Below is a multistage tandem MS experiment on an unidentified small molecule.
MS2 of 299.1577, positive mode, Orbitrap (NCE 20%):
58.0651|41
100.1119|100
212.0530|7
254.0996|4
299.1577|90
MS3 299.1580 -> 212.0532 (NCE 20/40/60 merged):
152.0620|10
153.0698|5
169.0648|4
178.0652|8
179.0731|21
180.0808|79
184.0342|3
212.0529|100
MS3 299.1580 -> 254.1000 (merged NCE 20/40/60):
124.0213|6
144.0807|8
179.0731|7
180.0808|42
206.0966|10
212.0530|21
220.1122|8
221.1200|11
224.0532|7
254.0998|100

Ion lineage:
C18H23N2S+ -(C5H13N)-> C13H10NS+
C18H23N2S+ -(C2H7N)-> C16H16NS+
1. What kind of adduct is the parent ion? [M+H]+
2. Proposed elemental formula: C18H22N2S
3. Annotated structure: CC(CN(C)C)CN1c2ccccc2Sc2ccccc21
4. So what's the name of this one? trimeprazine
